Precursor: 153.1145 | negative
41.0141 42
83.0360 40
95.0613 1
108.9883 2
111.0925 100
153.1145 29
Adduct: [M-H]-
Formula: C7H14N4
Precursor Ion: C7H13N4-
Groups: nitrile; guanidine
Name: Guancydine
Smiles: CCC(C)(C)N=C(N)NC#N
Instrument: Orbitrap ID-X
Collision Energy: NCE 20%
